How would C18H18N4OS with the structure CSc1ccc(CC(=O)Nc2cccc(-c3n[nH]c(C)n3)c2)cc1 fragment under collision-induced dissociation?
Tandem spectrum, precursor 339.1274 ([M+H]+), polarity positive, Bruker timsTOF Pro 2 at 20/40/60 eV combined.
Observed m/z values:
[119.061] 3
[121.011] 3 [C7H5S+]
[122.019] 9 [C7H6S+]
[134.072] 3
[137.043] 33 [C8H9S+]
[147.080] 3
[174.091] 6
[175.099] 34 [C9H11N4+]
[339.129] 100 [C18H19N4OS+]
Ion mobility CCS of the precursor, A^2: 193.3
